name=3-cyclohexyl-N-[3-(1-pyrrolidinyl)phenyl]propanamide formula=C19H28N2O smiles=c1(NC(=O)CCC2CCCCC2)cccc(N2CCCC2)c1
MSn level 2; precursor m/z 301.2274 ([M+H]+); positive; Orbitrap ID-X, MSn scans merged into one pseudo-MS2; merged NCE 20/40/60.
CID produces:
65.0385 / 7, 92.0494 / 3, 93.0572 / 7, 93.0697 / 2, 94.0650 / 3, 108.0681 / 2, 109.0759 / 3, 121.0759 / 30, 123.0915 / 6, 133.0759 / 4, 163.1229 / 22, 259.1803 / 16, 301.2275 / 100
